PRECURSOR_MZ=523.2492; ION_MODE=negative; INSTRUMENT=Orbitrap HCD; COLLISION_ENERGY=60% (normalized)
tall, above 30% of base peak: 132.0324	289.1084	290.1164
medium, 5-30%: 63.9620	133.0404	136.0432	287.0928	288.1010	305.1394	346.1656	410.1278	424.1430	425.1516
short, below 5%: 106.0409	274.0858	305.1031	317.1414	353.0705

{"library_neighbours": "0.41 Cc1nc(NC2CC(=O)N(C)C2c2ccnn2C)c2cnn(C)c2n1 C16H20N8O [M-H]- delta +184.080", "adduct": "[M-H]-", "neutral_mass": "524.2570", "formula": "C27H36N6O3S", "rdbe": "13", "smiles": "Cc1cnc(Nc2ccc(OCCN3CCCC3)cc2)nc1Nc1cccc(S(=O)(=O)NC(C)(C)C)c1", "name": "Fedratinib"}
